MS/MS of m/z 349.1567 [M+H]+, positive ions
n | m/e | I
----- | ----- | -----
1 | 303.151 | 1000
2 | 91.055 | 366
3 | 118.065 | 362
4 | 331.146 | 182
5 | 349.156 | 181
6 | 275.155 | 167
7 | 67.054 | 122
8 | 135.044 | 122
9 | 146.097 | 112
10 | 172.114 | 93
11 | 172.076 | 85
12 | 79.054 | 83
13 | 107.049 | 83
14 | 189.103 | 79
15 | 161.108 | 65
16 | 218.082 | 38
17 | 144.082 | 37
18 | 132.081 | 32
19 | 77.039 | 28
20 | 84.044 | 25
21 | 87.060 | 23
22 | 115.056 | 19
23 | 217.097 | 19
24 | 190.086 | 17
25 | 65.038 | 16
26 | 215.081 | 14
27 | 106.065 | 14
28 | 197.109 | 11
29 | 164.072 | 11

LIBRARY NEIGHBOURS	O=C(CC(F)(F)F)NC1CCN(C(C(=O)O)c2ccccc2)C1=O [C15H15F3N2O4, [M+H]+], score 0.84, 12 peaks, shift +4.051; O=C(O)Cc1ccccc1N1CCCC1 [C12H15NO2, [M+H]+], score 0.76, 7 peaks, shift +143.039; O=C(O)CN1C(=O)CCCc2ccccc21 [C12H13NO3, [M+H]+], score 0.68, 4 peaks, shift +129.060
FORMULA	C18H21FN2O4
PRECURSOR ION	C18H22FN2O4+
GROUPS	carboxylic acid, amide, lactam, benzene ring
SMILES	O=C(O)C(c1ccccc1)N1CCC(NC(=O)C2(CF)CCC2)C1=O
INSTRUMENT	Bruker timsTOF Pro 2
COLLISION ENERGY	stepped 20/40/60 eV
CCS	182.6
